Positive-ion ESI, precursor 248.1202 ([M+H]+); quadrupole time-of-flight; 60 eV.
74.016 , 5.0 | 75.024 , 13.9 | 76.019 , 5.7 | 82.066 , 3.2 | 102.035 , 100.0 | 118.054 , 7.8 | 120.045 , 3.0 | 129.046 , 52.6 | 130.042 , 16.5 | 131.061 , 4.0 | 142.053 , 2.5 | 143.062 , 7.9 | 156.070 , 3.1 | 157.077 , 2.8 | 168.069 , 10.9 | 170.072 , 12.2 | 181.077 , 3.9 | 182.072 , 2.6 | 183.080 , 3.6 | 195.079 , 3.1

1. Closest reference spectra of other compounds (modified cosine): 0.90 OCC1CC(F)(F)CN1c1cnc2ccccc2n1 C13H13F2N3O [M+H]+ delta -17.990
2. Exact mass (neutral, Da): 247.1121
3. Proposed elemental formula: C13H14FN3O
4. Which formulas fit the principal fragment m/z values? 195.079 C12H9N3+, 102.035 C4H5FNO+, 82.066 C5H8N+
5. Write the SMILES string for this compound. OCC1CC(F)CN1c1cnc2ccccc2n1
